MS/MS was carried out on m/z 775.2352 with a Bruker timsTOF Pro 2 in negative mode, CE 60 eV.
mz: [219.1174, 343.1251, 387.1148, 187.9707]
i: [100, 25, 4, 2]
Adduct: [2M-H]-
Neutral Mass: 388.1224
Formula: C17H25ClN2O4S
Fragments: 343.1251 C16H24ClN2O2S-, 219.1174 C9H19N2O2S-
Smiles: Cc1c(C(=O)O)cc(Cl)cc1S(=O)(=O)NCC1N(C)CCCC1(C)C
